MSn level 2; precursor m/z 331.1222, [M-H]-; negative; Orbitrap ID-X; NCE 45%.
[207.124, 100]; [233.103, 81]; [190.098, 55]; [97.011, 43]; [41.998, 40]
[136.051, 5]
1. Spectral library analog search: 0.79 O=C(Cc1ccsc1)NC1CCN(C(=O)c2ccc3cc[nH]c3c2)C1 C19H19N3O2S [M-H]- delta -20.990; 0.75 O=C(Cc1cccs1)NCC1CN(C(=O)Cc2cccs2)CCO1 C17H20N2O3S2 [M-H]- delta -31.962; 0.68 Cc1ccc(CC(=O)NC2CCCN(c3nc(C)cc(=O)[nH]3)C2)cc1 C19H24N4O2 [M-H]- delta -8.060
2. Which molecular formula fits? C16H20N4O2S
3. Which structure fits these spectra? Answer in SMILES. Cc1cc(=O)nc(N2CCC(NC(=O)Cc3cccs3)CC2)[nH]1
4. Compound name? N-(1-(4-methyl-6-oxo-1,6-dihydropyrimidin-2-yl)piperidin-4-yl)-2-(thiophen-2-yl)acetamide
